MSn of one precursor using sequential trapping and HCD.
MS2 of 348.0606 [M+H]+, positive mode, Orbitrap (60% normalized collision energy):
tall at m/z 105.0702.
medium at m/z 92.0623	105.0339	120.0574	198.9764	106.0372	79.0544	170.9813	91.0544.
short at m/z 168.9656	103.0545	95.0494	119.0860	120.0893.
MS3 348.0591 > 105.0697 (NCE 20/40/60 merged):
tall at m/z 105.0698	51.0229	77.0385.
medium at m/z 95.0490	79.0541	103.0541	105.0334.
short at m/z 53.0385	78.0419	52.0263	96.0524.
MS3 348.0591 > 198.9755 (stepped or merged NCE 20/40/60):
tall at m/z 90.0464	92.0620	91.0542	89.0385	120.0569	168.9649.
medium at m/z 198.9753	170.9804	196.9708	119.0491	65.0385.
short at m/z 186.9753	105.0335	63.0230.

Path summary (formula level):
C17H19BrNO2+ -(C9H10BrNO2)-> C8H9+
C17H19BrNO2+ -(C9H11NO)-> C8H8BrO+
{"formula": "C17H18BrNO2", "smiles": "Cc1ccc(OCC(=O)NC(C)c2ccccc2)c(Br)c1"}
